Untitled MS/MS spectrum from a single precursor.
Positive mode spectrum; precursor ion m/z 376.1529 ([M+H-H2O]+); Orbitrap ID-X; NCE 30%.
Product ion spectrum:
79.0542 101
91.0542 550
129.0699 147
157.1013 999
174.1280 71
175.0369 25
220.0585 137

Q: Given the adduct [M+H-H2O]+, what is the neutral mass? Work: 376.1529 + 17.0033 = 393.1562 Da.
Mass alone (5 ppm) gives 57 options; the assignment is C21H22F3NO3, error +2.6 ppm, RDBE 10.
Main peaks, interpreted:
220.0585 C9H9F3NO2+, loss of C12H12
174.1280 C12H16N+, loss of C9H5F3O2
157.1013 C12H13+, loss of C9H8F3NO2
129.0699 C10H9+, loss of C11H12F3NO2
91.0542 C7H7+, loss of C14H14F3NO2; benzyl/tropylium
79.0542 C6H7+, loss of C15H14F3NO2
Result: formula C21H22F3NO3, SMILES O=C(Cc1ccc(OC(F)(F)F)cc1)NC1CCC(O)(c2ccccc2)CC1
